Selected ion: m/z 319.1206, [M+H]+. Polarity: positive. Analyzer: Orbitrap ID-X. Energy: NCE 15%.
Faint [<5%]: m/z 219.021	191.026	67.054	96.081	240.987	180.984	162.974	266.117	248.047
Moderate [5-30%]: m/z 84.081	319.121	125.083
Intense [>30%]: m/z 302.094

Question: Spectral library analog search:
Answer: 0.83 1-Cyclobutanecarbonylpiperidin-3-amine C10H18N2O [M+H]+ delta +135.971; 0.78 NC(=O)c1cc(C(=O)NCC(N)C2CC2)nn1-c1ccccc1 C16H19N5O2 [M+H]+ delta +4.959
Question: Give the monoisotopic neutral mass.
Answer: 318.1135
Question: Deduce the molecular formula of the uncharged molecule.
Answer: C17H19ClN2O2
Question: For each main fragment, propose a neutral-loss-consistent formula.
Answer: 302.094 C17H17ClNO2+; 219.021 C12H8ClO2+; 191.026 C11H8ClO+; 125.083 C7H11NO+; 84.081 C5H10N+
Question: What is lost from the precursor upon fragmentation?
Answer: H3N (ammonia) to 302.094
Question: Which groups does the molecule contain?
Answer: amide, primary amine, benzene ring, aryl chloride
Question: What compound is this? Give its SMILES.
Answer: NC(CNC(=O)COc1ccc(Cl)c2ccccc12)C1CC1
